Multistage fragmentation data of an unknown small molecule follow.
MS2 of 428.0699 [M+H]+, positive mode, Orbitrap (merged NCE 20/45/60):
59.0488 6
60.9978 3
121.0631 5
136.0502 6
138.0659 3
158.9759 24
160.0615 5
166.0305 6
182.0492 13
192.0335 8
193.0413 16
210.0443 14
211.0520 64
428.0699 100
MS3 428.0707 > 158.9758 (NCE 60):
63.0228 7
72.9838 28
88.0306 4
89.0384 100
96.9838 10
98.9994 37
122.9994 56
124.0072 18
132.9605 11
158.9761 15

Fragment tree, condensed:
C17H20Cl2N5O2S+ -(C10H15N5O2S)-> C7H5Cl2+
Formula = C17H19Cl2N5O2S
Smiles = COCCn1c(SCc2ccc(Cl)cc2Cl)nnc1-c1cn(C)nc1OC
